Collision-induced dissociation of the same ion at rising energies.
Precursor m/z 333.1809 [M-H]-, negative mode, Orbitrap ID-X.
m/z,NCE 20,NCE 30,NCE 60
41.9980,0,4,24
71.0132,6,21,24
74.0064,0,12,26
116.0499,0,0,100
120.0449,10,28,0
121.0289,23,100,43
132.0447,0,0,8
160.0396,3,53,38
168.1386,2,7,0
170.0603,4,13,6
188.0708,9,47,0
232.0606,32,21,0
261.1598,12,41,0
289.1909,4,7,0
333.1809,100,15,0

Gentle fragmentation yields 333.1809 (C18H25N2O4-) as the main ion, while stronger fragmentation makes 116.0499 (C8H6N-) the main ion.
Determine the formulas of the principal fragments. 261.1598 C15H21N2O2-; 232.0606 C12H10NO4-; 188.0708 C11H10NO2-; 170.0603 C11H8NO-; 160.0396 C9H6NO2-; 120.0449 C7H6NO-; 116.0499 C8H6N-; 71.0132 C3H3O2-. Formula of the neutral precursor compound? C18H26N2O4. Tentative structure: CCCN(CCC)C(=O)C(CCC(=O)O)NC(=O)c1ccccc1. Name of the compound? proglumide.
